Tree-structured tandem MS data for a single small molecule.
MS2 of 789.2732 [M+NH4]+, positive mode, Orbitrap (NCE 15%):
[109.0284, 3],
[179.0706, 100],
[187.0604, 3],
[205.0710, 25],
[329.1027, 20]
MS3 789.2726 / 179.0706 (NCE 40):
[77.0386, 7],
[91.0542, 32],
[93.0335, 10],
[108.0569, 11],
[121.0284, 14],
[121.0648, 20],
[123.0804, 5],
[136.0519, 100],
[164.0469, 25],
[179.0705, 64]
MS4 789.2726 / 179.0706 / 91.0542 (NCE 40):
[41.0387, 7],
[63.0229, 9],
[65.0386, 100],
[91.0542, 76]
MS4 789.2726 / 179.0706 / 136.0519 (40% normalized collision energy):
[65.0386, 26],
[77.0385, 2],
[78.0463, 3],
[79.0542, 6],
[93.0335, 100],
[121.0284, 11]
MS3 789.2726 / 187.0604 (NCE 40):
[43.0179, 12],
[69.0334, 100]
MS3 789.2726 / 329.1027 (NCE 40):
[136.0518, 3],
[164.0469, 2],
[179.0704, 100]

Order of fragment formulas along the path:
C37H45N2O17+, minus C27H34N2O14 gives C10H11O3+, minus C3H4O3 gives C7H7+
C37H45N2O17+, minus C27H34N2O14 gives C10H11O3+, minus C2H3O gives C8H8O2+
C37H45N2O17+, minus C29H34N2O12 gives C8H11O5+
C37H45N2O17+, minus C19H28N2O11 gives C18H17O6+
Q: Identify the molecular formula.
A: C37H41NO17
Q: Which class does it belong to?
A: Phenylpropanoids and polyketides > Tannins > Hydrolyzable tannins
Q: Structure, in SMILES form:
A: COc1cc(C)c(C(=O)Oc2cc(C)c(C(=O)Oc3cc(C)c(C(=O)NC(C)C(=O)O)c(O)c3)c(OC3OC(CO)C(O)C(O)C3OC(C)=O)c2)c(OC)c1
Q: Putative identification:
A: Amidepsine H
